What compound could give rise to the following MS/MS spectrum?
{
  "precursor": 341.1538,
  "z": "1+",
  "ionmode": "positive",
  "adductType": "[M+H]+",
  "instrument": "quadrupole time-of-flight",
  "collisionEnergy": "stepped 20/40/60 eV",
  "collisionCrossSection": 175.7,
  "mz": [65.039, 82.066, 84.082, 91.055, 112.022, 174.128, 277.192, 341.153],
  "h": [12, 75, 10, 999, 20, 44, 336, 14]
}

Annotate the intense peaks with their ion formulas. 91.055 C7H7+; 82.066 C5H8N+
What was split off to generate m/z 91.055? C9H18N2O4S
Which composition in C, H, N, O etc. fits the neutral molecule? C16H24N2O4S
Best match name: 2-methoxy-N-(1-phenylmethanesulfonylpiperidin-4-yl)propanamide
Which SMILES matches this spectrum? COC(C)C(=O)NC1CCN(S(=O)(=O)Cc2ccccc2)CC1
